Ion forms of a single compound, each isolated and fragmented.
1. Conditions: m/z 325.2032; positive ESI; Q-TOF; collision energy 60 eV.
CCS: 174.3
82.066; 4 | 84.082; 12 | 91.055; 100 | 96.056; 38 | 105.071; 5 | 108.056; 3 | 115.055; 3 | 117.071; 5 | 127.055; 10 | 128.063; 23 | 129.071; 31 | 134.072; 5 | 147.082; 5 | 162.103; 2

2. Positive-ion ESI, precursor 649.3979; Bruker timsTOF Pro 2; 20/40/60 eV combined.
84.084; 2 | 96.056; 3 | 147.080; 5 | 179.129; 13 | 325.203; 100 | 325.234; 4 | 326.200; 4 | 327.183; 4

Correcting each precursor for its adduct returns 324.1959 from 325.2032 as [M+H]+; 324.1953 from 649.3979 as [2M+H]+.
Formula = C19H24N4O
Fragments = from the [2M+H]+ precursor, 325.203 C19H25N4O+, 179.129 C9H15N4+, 147.080 C10H11O+
Smiles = C(=O)(CCCc1ccccc1)N1CCC(Nc2cccnn2)CC1
